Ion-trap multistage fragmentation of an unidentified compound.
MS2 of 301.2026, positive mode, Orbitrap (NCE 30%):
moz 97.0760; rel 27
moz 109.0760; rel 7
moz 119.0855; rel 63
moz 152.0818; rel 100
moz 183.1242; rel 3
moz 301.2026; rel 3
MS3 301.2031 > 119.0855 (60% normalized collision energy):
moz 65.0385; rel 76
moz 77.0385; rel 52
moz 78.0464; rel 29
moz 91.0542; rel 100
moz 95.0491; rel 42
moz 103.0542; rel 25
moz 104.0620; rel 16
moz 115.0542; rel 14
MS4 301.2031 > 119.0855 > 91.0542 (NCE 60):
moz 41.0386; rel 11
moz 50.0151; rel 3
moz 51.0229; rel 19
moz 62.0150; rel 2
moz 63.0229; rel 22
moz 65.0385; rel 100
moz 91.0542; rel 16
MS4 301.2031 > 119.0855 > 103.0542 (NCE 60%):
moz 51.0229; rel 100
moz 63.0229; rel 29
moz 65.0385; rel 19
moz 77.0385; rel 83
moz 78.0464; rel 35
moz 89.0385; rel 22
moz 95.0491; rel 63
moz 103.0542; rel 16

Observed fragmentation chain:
C17H25N4O+ -(C8H14N4O)-> C9H11+ -(C2H4)-> C7H7+
C17H25N4O+ -(C8H14N4O)-> C9H11+ -(CH4)-> C8H7+
ADDUCT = [M+H]+
FORMULA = C17H24N4O
SMILES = Cc1ccc(C(C)N(C)C(=O)NCc2cc(C)nn2C)cc1
